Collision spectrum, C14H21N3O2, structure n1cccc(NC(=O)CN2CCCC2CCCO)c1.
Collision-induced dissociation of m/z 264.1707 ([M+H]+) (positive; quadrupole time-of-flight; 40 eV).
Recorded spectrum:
mzs = [111.0812,142.1231,95.0609,107.0609,84.0809,95.0859,71.0494,113.0978];
intensities = [100,95,64,55,41,25,22,12];
CCS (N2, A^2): 163.7
